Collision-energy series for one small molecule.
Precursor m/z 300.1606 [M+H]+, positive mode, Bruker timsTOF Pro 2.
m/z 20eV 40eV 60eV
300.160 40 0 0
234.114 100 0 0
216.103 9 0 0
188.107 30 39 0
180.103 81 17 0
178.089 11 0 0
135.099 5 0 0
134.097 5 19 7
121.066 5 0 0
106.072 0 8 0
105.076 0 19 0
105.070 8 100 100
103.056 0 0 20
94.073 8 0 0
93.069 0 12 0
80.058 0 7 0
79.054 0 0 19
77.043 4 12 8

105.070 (C8H9+) becomes the base peak at high energy, while 234.114 (C13H16NO3+) holds that role at low energy.
Fragments: 234.114 C13H16NO3+; 188.107 C12H14NO+; 180.103 C10H14NO2+; 178.089 C10H12NO2+; 134.097 C9H12N+; 105.070 C8H9+; 93.069 C7H9+; 79.054 C6H7+
Formula: C18H21NO3
Smiles: O=C(O)CN(CCc1ccccc1)C(=O)C1CC2C=CC1C2
